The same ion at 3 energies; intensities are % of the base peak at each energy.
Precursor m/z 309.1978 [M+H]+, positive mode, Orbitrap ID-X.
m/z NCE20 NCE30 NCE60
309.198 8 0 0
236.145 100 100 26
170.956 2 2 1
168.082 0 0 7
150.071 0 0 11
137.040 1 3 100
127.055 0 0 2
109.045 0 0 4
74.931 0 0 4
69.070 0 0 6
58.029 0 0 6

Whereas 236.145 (C14H19FNO+) is the most intense fragment under gentle conditions, 137.040 (C8H6FO+) prevails under harsh ones.
{"fragments": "236.145 C14H19FNO+; 150.071 C9H9FN+; 137.040 C8H6FO+", "formula": "C17H25FN2O2", "smiles": "Cc1cc(C(=O)N(C)C(CN2CC(O)C2)C(C)C)ccc1F", "name": "CCR2 antagonist 3"}
